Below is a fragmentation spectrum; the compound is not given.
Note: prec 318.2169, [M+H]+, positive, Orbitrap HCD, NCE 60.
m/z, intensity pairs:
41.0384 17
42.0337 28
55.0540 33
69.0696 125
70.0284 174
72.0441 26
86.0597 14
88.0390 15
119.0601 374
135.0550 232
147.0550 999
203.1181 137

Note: [M+H]+ assumed; M = 318.2169 - 1.0073 = 317.2096 Da.
Neutral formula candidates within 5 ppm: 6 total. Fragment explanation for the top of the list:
C13H28ClN7 +0.5 ppm, 16%
C8H25F2N9O2 -1.0 ppm, 0%
C18H27N3O2 -2.2 ppm, 100%
C11H24FN9O +2.6 ppm, 19%
C11H27N9S -4.4 ppm, 9%
Annotation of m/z 88.0390 as C3H6NO2+ requires C18H27N3O2; C11H24FN9O cannot supply it.
The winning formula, C18H27N3O2, shows a -2.2 ppm deviation and RDBE 7.
MS2 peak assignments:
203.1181 C12H15N2O+, loss of C6H13NO
147.0550 C8H7N2O+, loss of C10H21NO
135.0550 C7H7N2O+, loss of C11H21NO
119.0601 C7H7N2+, loss of C11H21NO2
70.0284 C3H4NO+, loss of C15H24N2O
69.0696 C5H9+, loss of C13H19N3O2
55.0540 C4H7+, loss of C14H21N3O2
Interpreted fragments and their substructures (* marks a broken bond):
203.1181 *C(=O)Nc1ccccc1N1CCCCC1
69.0696 *CCCCC*
All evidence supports C18H27N3O2 with the connectivity CC1COCCN(C(=O)Nc2ccccc2N2CCCCC2)C1.
